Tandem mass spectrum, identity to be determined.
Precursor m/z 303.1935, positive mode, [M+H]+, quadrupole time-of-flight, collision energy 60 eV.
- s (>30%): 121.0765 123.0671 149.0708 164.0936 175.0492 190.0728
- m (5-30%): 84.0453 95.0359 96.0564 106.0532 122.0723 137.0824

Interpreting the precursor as [M+H]+ gives M = 303.1935 - 1.0073, i.e. 302.1862 Da.
Filtering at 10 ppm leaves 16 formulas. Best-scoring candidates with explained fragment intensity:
C12H23FN6O2 -1.4 ppm, 54%
C15H22N6O +2.4 ppm, 100%
C13H27N4O2P -3.1 ppm, 70%
C14H26N2O5 +6.8 ppm, 53%
C12H26N6OS -8.8 ppm, 54%
Note: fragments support C15H22N6O best. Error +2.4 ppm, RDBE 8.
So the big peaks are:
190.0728 C8H8N5O+, loss of C7H15N
164.0936 C7H10N5+, loss of C8H13NO
121.0765 C7H9N2+, loss of C8H14N4O
84.0453 C4H6NO+, loss of C11H17N5
For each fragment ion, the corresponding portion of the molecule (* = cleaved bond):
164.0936 *Nc1cc(CC)nc2ncnn12
84.0453 *C1CC(=O)N(*)C1
Top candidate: 1-tert-butyl-4-({5-ethyl-[1,2,4]triazolo[1,5-a]pyrimidin-7-yl}amino)pyrrolidin-2-one, C15H22N6O, SMILES CCc1cc(NC2CC(=O)N(C(C)(C)C)C2)n2ncnc2n1
